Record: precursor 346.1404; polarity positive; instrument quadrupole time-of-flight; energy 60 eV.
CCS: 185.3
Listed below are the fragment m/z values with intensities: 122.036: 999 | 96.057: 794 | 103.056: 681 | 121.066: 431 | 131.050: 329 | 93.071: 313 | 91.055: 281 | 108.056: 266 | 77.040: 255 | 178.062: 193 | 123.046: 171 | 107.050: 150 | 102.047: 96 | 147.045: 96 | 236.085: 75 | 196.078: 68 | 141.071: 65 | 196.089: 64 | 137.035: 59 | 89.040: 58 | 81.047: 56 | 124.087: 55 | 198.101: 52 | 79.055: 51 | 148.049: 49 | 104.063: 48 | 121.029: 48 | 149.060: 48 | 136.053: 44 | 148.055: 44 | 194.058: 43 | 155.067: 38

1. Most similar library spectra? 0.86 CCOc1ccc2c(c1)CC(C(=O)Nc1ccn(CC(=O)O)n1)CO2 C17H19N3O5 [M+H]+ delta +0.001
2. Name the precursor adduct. [M+H]+
3. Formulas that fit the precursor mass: C11H25Cl2N5O3 (-0.9 ppm), C17H19N3O5 (+1.9 ppm), C10H24N3O8P (+8.8 ppm); 64 CHNOPSFCl formulas within 10 ppm
4. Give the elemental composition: C17H19N3O5
5. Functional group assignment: carboxylic acid, amide, benzene ring, pyrazole
6. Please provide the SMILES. CCOc1cccc2c1OCC(C(=O)Nc1ccn(CC(=O)O)n1)C2
7. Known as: 2-[3-(8-ethoxy-3,4-dihydro-2H-1-benzopyran-3-amido)-1H-pyrazol-1-yl]acetic acid
